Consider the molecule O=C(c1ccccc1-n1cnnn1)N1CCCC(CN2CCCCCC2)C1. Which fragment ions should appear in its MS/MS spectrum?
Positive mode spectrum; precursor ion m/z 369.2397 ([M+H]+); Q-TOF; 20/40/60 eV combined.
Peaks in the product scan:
- S [> 30 %]: 145.041 341.234 369.240 112.113 242.130 197.202
- M [5–30 %]: 98.097 90.035 117.046 188.083 147.056
- W [≤ 5 %]: 132.045 223.182 195.186
CCS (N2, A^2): 181.4
